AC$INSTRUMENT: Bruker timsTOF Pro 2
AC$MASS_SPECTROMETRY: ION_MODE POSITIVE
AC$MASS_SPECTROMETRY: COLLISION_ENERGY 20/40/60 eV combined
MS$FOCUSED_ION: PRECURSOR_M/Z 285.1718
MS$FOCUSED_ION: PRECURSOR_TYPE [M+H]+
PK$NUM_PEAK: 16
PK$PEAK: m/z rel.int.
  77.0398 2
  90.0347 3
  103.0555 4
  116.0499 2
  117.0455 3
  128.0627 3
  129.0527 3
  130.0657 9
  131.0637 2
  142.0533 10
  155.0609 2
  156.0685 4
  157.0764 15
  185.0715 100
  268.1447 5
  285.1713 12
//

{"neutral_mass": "284.1637", "precursor_ion": "C16H21N4O+", "fragments": "268.1447 C16H18N3O+; 185.0715 C11H9N2O+; 157.0764 C10H9N2+; 142.0533 C9H6N2+; 130.0657 C9H8N+", "formula": "C16H20N4O", "groups": "amide, primary amine, benzene ring, piperidine, pyrazole", "smiles": "Cc1cnn(-c2ccc(C(=O)N3CCCC(N)C3)cc2)c1"}
